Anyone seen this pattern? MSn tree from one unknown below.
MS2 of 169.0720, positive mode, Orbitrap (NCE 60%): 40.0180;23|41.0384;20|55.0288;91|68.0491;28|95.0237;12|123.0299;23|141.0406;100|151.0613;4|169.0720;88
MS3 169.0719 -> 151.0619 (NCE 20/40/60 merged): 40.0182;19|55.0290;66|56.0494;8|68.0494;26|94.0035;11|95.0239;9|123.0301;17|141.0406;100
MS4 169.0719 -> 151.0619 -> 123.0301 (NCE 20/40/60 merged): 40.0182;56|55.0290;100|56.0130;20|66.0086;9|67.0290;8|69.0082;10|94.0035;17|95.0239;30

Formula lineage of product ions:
C6H9N4O2+ -(H2O)-> C6H7N4O+ -(C2H4)-> C4H3N4O+
Adduct	[M+H]+
Formula	C6H8N4O2
Smiles	O=C(O)C1=NC2=NCCCN2N1
